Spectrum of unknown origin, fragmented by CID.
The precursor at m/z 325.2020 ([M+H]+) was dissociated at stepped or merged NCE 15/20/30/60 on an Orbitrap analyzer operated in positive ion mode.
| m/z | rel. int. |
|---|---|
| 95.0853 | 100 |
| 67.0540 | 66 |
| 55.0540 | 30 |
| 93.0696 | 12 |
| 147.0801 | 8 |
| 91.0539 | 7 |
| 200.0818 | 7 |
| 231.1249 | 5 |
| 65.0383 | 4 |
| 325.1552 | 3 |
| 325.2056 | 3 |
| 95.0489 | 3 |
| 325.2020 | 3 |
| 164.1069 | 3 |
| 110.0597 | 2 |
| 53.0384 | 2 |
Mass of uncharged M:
324.1950
Seeing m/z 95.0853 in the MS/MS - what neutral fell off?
C12H14N4O
What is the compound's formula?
C19H24N4O
Sum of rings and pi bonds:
10
2D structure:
Cc1cn(-c2ccccc2)nc1NC(=O)N(C)C(C1CC1)C1CC1
